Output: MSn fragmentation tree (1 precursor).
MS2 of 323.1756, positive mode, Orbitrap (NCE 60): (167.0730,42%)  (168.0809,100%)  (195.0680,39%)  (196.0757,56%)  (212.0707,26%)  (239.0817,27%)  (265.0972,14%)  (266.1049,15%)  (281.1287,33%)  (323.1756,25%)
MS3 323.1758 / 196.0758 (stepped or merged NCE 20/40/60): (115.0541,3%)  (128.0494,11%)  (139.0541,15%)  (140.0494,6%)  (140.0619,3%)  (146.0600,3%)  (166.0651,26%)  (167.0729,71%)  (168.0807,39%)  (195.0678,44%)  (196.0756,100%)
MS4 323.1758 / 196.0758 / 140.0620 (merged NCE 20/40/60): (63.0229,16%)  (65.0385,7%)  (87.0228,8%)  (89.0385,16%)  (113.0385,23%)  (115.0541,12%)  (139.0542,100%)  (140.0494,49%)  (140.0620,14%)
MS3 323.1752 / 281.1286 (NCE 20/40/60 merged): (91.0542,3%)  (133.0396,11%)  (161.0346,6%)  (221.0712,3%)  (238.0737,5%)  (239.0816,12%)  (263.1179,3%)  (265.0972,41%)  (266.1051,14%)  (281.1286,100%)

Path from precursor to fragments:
C20H23N2O2+, minus C7H13NO gives C13H10NO+
C20H23N2O2+, minus C3H6 gives C17H17N2O2+
Adduct	[M+H]+
Formula	C20H22N2O2
Smiles	c1coc(-c2cc(C(=O)NCCCCCC)c3ccccc3n2)c1
